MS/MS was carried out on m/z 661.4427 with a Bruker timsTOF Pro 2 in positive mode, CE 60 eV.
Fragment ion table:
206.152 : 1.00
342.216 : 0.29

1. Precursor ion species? [2M+Na]+
2. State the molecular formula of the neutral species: C18H29N3O2
3. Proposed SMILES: C1CCN(C(=O)NCc2cccn2C)C1C1CC(C)CCC1O
